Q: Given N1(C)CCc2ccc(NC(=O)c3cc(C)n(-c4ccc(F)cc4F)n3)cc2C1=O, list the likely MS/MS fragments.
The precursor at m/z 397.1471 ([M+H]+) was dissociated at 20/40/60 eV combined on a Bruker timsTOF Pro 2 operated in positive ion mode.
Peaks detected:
mz,intensity
221.054,100
397.148,25
178.035,18
152.031,5
166.047,3
